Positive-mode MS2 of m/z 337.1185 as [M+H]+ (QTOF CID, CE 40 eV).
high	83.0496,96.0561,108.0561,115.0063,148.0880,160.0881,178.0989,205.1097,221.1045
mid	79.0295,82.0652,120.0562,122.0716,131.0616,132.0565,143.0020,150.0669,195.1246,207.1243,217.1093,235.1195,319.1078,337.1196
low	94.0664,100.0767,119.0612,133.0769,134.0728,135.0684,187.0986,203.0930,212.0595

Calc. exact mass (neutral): 336.1102. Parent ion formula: C14H18ClN6O2+. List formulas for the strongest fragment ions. 217.1093 C11H13N4O+, 115.0063 C4H4ClN2+, 108.0561 C5H6N3+, 96.0561 C4H6N3+, 83.0496 C5H7O+. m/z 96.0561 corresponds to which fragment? C4H6N3+. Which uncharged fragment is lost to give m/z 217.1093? C3H5ClN2O. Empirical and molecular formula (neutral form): C14H17ClN6O2. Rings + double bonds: 9. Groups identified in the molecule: amide; aniline nitrogen; pyrazole; pyrimidine; aryl chloride. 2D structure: O=C(Cn1cc(Cl)cn1)NC1CCOCC1Nc1ccncn1. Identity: 2-(4-chloro-1H-pyrazol-1-yl)-N-[(3S,4S)-3-[(pyrimidin-4-yl)amino]oxan-4-yl]acetamide.
